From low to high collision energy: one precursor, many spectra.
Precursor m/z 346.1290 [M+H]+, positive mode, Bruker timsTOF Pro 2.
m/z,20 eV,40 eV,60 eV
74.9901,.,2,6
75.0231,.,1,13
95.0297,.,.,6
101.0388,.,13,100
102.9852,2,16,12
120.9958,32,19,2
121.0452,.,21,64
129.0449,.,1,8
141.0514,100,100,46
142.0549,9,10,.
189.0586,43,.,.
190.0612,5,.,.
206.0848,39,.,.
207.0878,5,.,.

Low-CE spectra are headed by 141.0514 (C8H7F2+); high-CE spectra are headed by 101.0388 (C8H5+).
Q: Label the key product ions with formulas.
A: 206.0848 C8H16NO3S+, 189.0586 C8H13O3S+, 141.0514 C8H7F2+, 121.0452 C8H6F+, 120.9958 C3H5O3S+, 102.9852 C3H3O2S+, 101.0388 C8H5+, 75.0231 C6H3+
Q: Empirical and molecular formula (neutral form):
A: C16H21F2NO3S
Q: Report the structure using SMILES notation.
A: CC(NC(=O)CCS(=O)(=O)C1CCCC1)c1ccc(F)cc1F
